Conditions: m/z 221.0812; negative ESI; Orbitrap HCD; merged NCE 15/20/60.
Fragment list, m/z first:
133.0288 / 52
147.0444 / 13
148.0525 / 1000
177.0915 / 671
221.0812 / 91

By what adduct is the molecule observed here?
[M-H]-
Which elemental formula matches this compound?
C12H14O4
Tentative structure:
CCOc1ccc2c(c1)CC(C(=O)O)CO2
